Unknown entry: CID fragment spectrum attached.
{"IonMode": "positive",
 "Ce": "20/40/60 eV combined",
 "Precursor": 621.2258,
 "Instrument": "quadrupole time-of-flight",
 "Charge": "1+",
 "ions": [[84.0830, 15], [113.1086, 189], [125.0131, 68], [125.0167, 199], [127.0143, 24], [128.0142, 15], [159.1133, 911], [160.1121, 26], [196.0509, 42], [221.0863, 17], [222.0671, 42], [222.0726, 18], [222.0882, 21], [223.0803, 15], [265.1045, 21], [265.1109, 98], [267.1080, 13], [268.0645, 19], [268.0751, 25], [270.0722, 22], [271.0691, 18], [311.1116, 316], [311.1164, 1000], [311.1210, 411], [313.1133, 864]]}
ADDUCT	[2M+H]+
FORMULA	C15H19ClN2O3
SMILES	CC(C(=O)O)N1CCN(C(=O)Cc2ccccc2Cl)CC1
